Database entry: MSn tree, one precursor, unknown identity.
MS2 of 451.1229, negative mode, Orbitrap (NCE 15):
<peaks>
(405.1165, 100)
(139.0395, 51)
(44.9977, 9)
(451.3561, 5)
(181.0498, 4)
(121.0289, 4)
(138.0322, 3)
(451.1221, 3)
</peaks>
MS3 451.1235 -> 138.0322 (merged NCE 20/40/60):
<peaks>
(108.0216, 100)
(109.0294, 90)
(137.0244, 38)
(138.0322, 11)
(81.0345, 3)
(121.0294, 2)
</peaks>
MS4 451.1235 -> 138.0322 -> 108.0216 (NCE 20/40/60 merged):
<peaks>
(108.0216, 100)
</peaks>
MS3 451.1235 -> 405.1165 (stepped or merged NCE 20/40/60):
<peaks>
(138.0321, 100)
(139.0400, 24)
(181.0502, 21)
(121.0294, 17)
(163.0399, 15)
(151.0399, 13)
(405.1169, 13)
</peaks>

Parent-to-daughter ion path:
C21H23O11- -(C14H17O8)-> C7H6O3- -(CH2O)-> C6H4O2-
C21H23O11- -(CH2O2)-> C20H21O9-
{"adduct": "[M+HCOO]-", "formula": "C20H22O9", "class": "Organooxygen compounds / Carbohydrates and carbohydrate conjugates", "np_class": "Shikimates and Phenylpropanoids > Phenolic acids (C6-C1) > Simple phenolic acids", "name": "Nigracin", "smiles": "O=C(OCC1OC(Oc2ccc(O)cc2CO)C(O)C(O)C1O)c1ccccc1", "reported_from": "Itoa orientalis"}
